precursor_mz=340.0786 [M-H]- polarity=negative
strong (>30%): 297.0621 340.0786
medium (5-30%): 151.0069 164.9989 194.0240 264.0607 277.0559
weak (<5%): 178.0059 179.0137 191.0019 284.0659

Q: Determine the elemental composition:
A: C14H14ClF2N5O
Q: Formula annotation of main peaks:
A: 194.0240 C7H5ClN5-
Q: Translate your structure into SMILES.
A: O=C(CC1CCC(F)(F)C1)Nc1cc(Cl)ccc1-c1nnn[nH]1
Q: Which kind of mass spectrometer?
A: Bruker timsTOF Pro 2
Q: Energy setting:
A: stepped 20/40/60 eV
Q: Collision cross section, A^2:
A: 176.4
